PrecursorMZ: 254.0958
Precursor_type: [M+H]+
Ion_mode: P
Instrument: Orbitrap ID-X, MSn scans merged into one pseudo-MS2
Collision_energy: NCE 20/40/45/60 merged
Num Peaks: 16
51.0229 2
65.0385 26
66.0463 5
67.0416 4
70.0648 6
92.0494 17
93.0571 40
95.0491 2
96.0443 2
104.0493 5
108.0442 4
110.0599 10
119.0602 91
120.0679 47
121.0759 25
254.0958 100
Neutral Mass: 253.0885
Formula: C11H15N3O2S
Precursor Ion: C11H16N3O2S+
Fragments: 120.0679 C7H8N2+, 119.0602 C7H7N2+, 93.0571 C6H7N+
Diagnostic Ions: 70.0648 = pyrrolinium (proline/pyrrolidine immonium)
Smiles: C1CCN(S(=O)(=O)N2CCc3cccnc32)C1
